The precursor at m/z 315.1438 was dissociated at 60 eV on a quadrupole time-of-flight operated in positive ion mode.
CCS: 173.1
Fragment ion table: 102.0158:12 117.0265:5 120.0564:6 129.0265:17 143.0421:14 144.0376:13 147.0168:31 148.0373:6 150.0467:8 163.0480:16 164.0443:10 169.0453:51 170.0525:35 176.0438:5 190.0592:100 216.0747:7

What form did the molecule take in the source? [M+H]+
Deduce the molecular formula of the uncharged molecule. C14H17F3N4O
Q: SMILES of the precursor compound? C=CCCC(=O)N1CCN(c2nccc(C(F)(F)F)n2)CC1
